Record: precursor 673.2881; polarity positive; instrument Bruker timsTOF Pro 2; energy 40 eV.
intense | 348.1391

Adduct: [2M+Na]+
Formula: C17H21F2NO3
Precursor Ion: C34H42F4N2NaO6+
